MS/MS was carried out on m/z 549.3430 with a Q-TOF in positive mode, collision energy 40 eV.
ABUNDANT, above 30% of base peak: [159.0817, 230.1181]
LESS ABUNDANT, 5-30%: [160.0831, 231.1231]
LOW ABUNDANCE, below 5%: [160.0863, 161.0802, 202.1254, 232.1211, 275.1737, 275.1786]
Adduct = [2M+H]+
Neutral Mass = 274.1681
Precursor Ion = C32H45N4O4+
Fragments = 230.1181 C14H16NO2+; 159.0817 C11H11O+
Formula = C16H22N2O2
Rdbe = 7
Groups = amide; benzene ring
Smiles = CN(C)C(=O)CN(C)C(=O)c1ccc2c(c1)CCCC2
